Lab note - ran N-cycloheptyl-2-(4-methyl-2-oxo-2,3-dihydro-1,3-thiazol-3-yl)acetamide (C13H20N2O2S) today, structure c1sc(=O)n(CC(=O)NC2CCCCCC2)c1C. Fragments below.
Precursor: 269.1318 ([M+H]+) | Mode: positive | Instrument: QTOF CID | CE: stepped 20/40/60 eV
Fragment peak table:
INTENSE, 30-100%: 156.012 [C6H6NO2S+]	128.017 [C5H6NOS+]	100.022 [C4H6NS+] | MODERATE, 5-30%: 73.010	173.038 [C6H9N2O2S+]	158.008 | FAINT, 0-5%: 269.132 [C13H21N2O2S+]	97.101 [C7H13+]	114.128 [C7H16N+]
Ion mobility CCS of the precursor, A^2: 164.1
